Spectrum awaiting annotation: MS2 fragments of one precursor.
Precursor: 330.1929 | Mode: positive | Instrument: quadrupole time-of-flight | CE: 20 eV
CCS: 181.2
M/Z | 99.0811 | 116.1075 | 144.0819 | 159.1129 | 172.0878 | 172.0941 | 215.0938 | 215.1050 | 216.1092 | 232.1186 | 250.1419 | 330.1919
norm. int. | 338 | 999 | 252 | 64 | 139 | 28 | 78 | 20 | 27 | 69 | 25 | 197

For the [M+H]+ case the neutral comes to 330.1929 - 1.0073 = 329.1856 Da.
Exam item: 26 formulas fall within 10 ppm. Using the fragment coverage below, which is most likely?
C17H23N5O2 +1.4 ppm, 99%
C14H24FN5O3 -2.1 ppm, 96%
C15H28N3O3P -3.7 ppm, 84%
C12H23F4N5O +5.3 ppm, 86%
Most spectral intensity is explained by C17H23N5O2; it sits at +1.4 ppm with RDBE 9.
Fragment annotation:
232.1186 C11H14N5O+, loss of C6H10O
215.0938 C11H11N4O+, loss of C6H13NO
172.0878 C10H10N3+, loss of C7H14N2O2
159.1129 C7H15N2O2+, loss of C10H9N3
116.1075 C6H14NO+, loss of C11H10N4O
99.0811 C6H11O+, loss of C11H13N5O
Substructures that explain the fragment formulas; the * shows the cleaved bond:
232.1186 *NC(=O)NC(C)c1ccc(-n2ccnn2)cc1
215.0938 *C(=O)NC(C)c1ccc(-n2ccnn2)cc1
172.0878 *C(C)c1ccc(-n2ccnn2)cc1
159.1129 *NC(=O)NCC1(C)CCCO1
Taken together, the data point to CC(NC(=O)NCC1(C)CCCO1)c1ccc(-n2ccnn2)cc1 (C17H23N5O2).
